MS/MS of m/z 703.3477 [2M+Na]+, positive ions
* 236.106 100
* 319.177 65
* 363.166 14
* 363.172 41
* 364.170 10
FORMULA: C20H24N2O3
SMILES: O=C(O)C1CCC(C(=O)N2CC3(CCC3)c3ccccc32)N1C1CC1
INSTRUMENT: Bruker timsTOF Pro 2
COLLISION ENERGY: 60 eV
CCS: 261.7
